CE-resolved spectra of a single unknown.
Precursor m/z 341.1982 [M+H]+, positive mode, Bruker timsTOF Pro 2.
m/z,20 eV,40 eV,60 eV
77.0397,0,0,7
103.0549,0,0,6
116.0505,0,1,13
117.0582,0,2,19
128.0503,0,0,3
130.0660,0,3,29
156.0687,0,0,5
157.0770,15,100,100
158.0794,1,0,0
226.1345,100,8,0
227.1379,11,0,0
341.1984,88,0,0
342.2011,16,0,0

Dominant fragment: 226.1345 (C14H16N3+) at low energy, 157.0770 (C10H9N2+) at high energy.
Q: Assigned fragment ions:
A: 226.1345 C14H16N3+; 157.0770 C10H9N2+
Q: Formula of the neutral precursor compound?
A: C19H24N4O2
Q: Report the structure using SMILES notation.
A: O=C(C1CCCN1Cc1ccn(-c2ccccc2)n1)N1CCOCC1
